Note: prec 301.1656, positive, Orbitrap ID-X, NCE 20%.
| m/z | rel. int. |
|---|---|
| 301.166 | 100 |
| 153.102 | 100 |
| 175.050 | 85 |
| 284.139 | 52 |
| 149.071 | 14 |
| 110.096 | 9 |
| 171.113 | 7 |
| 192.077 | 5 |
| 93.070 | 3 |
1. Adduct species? [M+H]+
2. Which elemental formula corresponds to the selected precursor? C16H21N4O2+
3. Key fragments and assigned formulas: 284.139 C16H18N3O2+, 175.050 C9H7N2O2+, 153.102 C8H13N2O+, 149.071 C8H9N2O+, 110.096 C7H12N+
4. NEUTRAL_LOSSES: H3N (ammonia) to 284.139
5. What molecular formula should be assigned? C16H20N4O2
6. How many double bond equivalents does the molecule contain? 9
7. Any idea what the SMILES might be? Cn1cc(-c2ccoc2C(=O)N2CC3CCCC3(N)C2)cn1
